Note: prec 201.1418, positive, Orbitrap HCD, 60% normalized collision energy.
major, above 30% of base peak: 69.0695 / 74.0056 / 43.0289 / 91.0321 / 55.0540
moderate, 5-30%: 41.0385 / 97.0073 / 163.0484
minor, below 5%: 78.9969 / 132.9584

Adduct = [M+H]+
Formula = C10H20N2S
Smiles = CC1(C)CCC(C)(C)N=C(SC)N1
